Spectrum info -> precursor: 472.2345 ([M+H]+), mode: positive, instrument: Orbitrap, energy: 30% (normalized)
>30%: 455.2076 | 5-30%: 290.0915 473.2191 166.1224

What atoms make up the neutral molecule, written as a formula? C27H29N5O3
Proposed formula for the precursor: C27H30N5O3+
Which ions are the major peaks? 455.2076 C27H27N4O3+; 290.0915 C17H12N3O2+; 166.1224 C10H16NO+
Can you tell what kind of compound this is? Benzenoids > Benzene and substituted derivatives > Diphenylethers
Functional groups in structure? amide, benzene ring, piperidine, pyrazole
Proposed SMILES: C=CC(=O)N1CCC(C2CCNc3c(C(N)=O)c(-c4ccc(Oc5ccccc5)cc4)nn32)CC1
Give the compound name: Zanubrutinib
